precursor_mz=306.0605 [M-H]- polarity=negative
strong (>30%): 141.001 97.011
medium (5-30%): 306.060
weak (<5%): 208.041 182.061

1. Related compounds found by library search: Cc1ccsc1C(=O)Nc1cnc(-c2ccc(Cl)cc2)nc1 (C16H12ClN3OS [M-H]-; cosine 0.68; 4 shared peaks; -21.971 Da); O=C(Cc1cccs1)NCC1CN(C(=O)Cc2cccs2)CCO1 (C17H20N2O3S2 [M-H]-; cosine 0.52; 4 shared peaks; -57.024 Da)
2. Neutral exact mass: 307.0678
3. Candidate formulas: C15H14FNO3S (-0.2 ppm), C7H16ClF2N5O2S (-1.2 ppm), C8H20ClFN3O2PS (-2.8 ppm); 30 CHNOPSFCl formulas within 5 ppm
4. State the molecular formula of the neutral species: C15H14FNO3S
5. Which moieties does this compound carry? ester; amide; benzene ring; thiophene; aryl fluoride
6. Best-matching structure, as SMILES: c1cc(NC(=O)COC(=O)c2ccc(C)s2)cc(F)c1C
7. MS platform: Orbitrap ID-X
8. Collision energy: stepped or merged NCE 20/30/60
